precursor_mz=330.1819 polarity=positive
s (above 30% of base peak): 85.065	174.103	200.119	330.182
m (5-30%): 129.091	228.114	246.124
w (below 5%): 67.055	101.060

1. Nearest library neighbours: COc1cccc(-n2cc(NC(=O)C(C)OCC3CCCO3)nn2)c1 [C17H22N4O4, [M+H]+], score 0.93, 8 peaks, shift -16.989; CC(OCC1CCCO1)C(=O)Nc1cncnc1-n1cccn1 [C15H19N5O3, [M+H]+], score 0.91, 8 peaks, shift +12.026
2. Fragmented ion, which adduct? [M+H]+
3. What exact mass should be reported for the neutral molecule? 329.1739
4. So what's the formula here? C18H23N3O3
5. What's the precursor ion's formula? C18H24N3O3+
6. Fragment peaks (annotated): 246.124 C13H16N3O2+, 228.114 C13H14N3O+, 200.119 C12H14N3+, 174.103 C10H12N3+, 129.091 C7H13O2+, 85.065 C5H9O+
7. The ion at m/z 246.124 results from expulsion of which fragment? C5H8O
8. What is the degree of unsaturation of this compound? 9
9. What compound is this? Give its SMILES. Cc1ccccc1-c1cc(NC(=O)C(C)OCC2CCCO2)[nH]n1
10. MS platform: Bruker timsTOF Pro 2
11. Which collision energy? 20 eV
12. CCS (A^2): 183.0
